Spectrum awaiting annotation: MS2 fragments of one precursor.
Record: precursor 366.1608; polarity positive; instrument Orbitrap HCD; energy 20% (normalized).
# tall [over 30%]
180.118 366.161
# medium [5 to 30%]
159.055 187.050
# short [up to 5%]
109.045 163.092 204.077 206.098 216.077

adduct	[M+H]+
neutral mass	365.1540
precursor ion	C21H21FN3O2+
fragments	187.050 C10H7N2O2+, 180.118 C11H15FN+, 159.055 C9H7N2O+
diagnostic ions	109.045 = fluorobenzyl
formula	C21H20FN3O2
rdbe	13
groups	amide, benzene ring, pyrrolidine, aryl fluoride
smiles	O=C(Cc1n[nH]c(=O)c2ccccc12)N1CCCC1Cc1ccc(F)cc1
